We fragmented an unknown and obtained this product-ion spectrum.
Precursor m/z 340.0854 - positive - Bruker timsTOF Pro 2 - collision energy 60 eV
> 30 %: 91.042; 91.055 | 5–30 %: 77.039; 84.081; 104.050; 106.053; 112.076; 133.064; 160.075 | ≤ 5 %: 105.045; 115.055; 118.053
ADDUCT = [M+H]+
PRECURSOR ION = C16H14N5O2S+
DIAGNOSTIC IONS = 77.039 = phenyl
FORMULA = C16H13N5O2S
RDBE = 13
NAME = 4-cyano-2-methyl-N-(1-phenyl-1H-1,2,4-triazol-3-yl)benzene-1-sulfonamide
SMILES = Cc1cc(C#N)ccc1S(=O)(=O)Nc1ncn(-c2ccccc2)n1
